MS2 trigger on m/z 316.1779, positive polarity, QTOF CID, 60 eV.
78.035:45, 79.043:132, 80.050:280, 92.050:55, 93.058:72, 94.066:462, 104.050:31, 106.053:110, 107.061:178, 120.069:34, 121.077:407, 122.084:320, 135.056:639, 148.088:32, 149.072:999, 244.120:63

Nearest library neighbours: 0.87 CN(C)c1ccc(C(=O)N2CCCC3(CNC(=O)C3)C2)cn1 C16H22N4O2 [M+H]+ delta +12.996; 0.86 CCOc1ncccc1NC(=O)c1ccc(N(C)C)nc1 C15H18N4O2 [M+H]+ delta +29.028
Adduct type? [M+H]+
Monoisotopic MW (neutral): 315.1695
Formula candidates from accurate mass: C13H22FN5O3 (-0.1 ppm), C16H21N5O2 (+3.5 ppm), C9H26FN7S2 (+9.9 ppm); 23 CHNOPSFCl formulas within 10 ppm
Molecular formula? C16H21N5O2
Name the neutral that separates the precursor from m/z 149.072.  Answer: C8H13N3O
Structure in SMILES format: CN(C)c1ccc(C(=O)Nc2cnn(CC3CCCO3)c2)cn1
Identity: 6-(dimethylamino)-N-{1-[(oxolan-2-yl)methyl]-1H-pyrazol-4-yl}pyridine-3-carboxamide
